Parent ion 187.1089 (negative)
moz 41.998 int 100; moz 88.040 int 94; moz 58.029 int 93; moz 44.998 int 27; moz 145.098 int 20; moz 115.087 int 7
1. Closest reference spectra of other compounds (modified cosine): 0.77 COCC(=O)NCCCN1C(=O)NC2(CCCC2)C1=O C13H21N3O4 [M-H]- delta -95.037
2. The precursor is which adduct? [M-H]-
3. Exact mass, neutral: 188.1161
4. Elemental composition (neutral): C8H16N2O3
5. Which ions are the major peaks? 88.040 C3H6NO2-; 58.029 C2H4NO-; 41.998 CNO-
6. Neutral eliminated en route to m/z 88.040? C5H9NO
7. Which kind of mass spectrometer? Orbitrap ID-X
8. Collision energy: 60% (normalized)
